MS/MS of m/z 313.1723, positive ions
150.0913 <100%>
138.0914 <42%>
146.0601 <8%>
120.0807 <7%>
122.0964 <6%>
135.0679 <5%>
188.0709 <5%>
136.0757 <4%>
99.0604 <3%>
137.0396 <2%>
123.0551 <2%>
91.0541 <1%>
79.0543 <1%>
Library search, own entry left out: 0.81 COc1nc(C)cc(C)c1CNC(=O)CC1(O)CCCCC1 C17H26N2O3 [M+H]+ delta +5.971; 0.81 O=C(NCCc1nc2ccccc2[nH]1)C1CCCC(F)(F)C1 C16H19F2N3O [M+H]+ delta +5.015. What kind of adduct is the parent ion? [M+H]+. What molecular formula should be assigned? C16H22F2N2O2. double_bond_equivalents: 6. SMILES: COc1nc(C)cc(C)c1CNC(=O)C1CCC(F)(F)CC1. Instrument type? Orbitrap ID-X. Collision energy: NCE 45%.
